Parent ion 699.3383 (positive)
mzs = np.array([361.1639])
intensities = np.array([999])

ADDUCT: [2M+Na]+
NEUTRAL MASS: 338.1743
FORMULA: C19H22N4O2
FRAGMENTS: 361.1639 C19H22N4NaO2+
INSTRUMENT: Bruker timsTOF Pro 2
COLLISION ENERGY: 20/40/60 eV combined
CCS: 257.4
